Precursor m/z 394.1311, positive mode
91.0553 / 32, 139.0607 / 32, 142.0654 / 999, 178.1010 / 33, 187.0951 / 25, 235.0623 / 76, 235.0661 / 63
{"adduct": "[M+Na]+", "formula": "C18H21N5O2S", "fragments": "235.0623 C8H12N4NaOS+; 142.0654 C10H8N+; 91.0553 C7H7+", "smiles": "CCc1nc2n(n1)CCCC2NS(=O)(=O)Cc1cccc2cccnc12", "instrument": "Bruker timsTOF Pro 2", "collision_energy": "40 eV", "ccs": "187.4"}
